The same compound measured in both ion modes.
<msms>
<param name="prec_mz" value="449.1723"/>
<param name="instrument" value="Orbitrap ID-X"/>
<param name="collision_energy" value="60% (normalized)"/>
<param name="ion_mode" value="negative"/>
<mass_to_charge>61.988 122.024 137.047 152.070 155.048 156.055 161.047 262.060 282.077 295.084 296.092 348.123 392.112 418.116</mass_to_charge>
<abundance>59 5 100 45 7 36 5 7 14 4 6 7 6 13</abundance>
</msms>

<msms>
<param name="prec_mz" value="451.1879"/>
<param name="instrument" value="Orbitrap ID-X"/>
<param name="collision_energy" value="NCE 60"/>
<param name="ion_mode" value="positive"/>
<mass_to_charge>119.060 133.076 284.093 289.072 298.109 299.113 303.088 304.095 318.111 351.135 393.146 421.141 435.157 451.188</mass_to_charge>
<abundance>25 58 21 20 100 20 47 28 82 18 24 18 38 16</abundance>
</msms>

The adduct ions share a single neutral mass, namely 450.1796 from 449.1723 as [M-H]-, 450.1806 from 451.1879 as [M+H]+.
Which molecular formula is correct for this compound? C26H22N6O2
Can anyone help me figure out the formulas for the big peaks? from the [M+H]+ precursor, 435.157 C25H19N6O2+, 318.111 C18H14N4O2+, 303.088 C17H11N4O2+, 298.109 C18H12N5+, 133.076 C8H9N2+
Best-matching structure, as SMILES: COc1cc(OC)cc(-n2c(N)c(-c3nc4ccccc4n3C)c3nc4ccccc4nc32)c1
Which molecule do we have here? 1-(3,5-dimethoxyphenyl)-3-(1-methyl-1H-benzimidazol-2-yl)-1H-pyrrolo[2,3-b]quinoxalin-2-amine
